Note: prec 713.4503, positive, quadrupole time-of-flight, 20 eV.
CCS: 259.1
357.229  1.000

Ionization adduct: [2M+H]+
Assigned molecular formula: C20H28N4O2
